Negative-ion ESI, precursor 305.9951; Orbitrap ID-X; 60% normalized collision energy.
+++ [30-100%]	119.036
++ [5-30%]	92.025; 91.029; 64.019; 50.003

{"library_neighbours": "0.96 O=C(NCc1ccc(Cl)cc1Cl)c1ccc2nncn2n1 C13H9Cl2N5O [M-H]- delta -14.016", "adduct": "[M-H]-", "candidate_formulas": "C12H6ClF4NO2 (+0.2 ppm), C12H7Cl2N5O (-1.3 ppm), C8H10N3O6PS (-1.4 ppm), C9H3FN7O3P (+1.5 ppm), C8H7F5NO4P (-3.0 ppm); 37 CHNOPSFCl formulas within 5 ppm", "formula": "C12H7Cl2N5O", "groups": "amide, benzene ring, aryl chloride", "smiles": "O=C(Nc1ccc(Cl)c(Cl)c1)c1ccc2nncn2n1"}
